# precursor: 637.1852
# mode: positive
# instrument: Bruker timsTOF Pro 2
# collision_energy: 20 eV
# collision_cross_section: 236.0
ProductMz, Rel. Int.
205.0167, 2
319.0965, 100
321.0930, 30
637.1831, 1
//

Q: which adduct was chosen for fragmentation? [2M+H]+
Monoisotopic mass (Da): 318.0884
Suggest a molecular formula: C15H15ClN4O2
What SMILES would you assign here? O=C1CCC(CNC(=O)c2c[nH]nc2-c2cccc(Cl)c2)N1
